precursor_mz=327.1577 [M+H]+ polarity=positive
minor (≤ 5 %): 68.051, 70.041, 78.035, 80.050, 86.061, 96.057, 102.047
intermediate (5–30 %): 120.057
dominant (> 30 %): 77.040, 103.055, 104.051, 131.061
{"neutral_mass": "326.1491", "formula": "C16H18N6O2", "groups": "amide; methoxy; benzene ring; pyrrolidine; pyrazole", "smiles": "COC1CC(c2ncn[nH]2)N(C(=O)Cn2ncc3ccccc32)C1", "name": "2-(1H-indazol-1-yl)-1-[(2S,4R)-4-methoxy-2-(1H-1,2,4-triazol-5-yl)pyrrolidin-1-yl]ethan-1-one", "instrument": "Bruker timsTOF Pro 2", "collision_energy": "60 eV"}
